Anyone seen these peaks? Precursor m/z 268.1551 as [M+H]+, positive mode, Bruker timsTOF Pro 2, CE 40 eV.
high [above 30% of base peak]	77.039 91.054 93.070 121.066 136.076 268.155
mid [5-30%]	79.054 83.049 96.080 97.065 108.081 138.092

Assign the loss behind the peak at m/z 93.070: C7H13NO4
Based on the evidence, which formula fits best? C14H21NO4
Any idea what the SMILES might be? CCC1(C(=O)N2CCC3(CC2)CC3C(=O)O)COC1
